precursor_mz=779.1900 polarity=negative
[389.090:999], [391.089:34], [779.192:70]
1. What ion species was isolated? [2M-H]-
2. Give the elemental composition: C19H19ClN2O5
3. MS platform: Bruker timsTOF Pro 2
4. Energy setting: 20 eV
5. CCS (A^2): 270.8
